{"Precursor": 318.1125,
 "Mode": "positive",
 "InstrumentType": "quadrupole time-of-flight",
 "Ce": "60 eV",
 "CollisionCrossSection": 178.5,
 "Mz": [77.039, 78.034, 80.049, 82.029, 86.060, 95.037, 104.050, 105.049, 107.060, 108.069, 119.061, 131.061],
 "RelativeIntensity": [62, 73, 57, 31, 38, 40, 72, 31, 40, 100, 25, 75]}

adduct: [M+H]+
formula: C12H19N3O5S
smiles: CNS(=O)(=O)c1ccc(C(=O)NC(C)C(OC)OC)cn1
